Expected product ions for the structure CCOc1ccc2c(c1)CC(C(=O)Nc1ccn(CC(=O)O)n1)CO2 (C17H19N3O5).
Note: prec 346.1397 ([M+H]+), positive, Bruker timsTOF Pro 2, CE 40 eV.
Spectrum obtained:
- 96.056 (673)
- 103.055 (161)
- 121.066 (1000)
- 142.062 (608)
- 149.060 (950)
- 154.062 (129)
- 177.092 (943)
- 178.062 (596)
